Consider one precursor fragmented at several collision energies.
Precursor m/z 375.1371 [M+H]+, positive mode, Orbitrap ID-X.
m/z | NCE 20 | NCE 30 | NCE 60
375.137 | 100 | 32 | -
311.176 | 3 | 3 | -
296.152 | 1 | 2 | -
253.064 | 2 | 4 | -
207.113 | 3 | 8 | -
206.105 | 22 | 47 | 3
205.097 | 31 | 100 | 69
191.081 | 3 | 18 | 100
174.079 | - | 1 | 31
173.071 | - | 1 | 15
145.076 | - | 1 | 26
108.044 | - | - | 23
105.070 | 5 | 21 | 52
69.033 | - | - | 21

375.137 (C19H23N2O4S+) dominates at low energy and 191.081 (C10H11N2O2+) at high energy.
Formula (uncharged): C19H22N2O4S
Compound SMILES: COc1ccc(NS(=O)(=O)CCc2ccccc2)cc1N1CCCC1=O
